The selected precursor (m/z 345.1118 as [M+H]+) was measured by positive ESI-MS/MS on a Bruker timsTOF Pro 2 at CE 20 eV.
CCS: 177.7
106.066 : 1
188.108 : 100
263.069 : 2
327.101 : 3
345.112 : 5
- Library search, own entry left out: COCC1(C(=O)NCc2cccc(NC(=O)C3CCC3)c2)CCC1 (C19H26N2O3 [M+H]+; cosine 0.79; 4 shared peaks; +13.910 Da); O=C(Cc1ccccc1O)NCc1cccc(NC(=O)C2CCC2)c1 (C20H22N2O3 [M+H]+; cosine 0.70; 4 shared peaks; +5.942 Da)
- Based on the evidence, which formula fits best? C17H17ClN4O2
- Give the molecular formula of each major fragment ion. 188.108 C12H14NO+
- Output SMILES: O=C(NCc1cccc(NC(=O)C2CCC2)c1)c1ncncc1Cl
